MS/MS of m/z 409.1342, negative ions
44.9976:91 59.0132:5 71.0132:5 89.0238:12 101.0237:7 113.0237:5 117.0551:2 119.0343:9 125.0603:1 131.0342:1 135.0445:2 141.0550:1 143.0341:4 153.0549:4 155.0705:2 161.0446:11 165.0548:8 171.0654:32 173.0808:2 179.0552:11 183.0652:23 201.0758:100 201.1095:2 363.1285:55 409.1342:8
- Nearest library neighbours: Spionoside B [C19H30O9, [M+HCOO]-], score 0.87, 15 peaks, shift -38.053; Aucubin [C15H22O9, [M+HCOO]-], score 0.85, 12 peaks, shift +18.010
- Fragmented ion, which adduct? [M+HCOO]-
- Which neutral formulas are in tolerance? C15H24O10 (-2.6 ppm), C16H26Cl2F4 (+3.4 ppm), C10H21FN10S2 (-4.4 ppm); 51 CHNOPSFCl formulas within 5 ppm
- Which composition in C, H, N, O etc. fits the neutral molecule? C15H24O10
- Product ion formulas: 363.1285 C15H23O10-, 201.0758 C9H13O5-, 183.0652 C9H11O4-, 171.0654 C8H11O4-, 44.9976 CHO2-
- Telltale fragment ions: 59.0132 = acetate or sugar cross-ring ion
- Exam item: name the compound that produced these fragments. Dihydrocatalpol
- What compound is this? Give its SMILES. OCC1OC(OC2OCCC3C(O)C4OC4(CO)C23)C(O)C(O)C1O
- MS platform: Orbitrap ID-X
- Energy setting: 20% (normalized)
